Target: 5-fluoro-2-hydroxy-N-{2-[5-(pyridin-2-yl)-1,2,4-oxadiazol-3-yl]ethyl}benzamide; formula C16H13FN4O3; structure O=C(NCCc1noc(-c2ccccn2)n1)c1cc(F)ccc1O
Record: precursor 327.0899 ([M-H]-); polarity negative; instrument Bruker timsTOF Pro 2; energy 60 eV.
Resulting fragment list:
Strong [over 30%]:
146.036 [C7H4N3O-], 111.025 [C6H4FO-], 136.021 [C7H3FNO-]
Medium [5 to 30%]:
103.030, 91.019 [C6H3O-], 109.009 [C6H2FO-], 171.067 [C9H7N4-], 133.041
Weak [up to 5%]:
117.047, 151.031
Ion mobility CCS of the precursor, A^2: 171.8
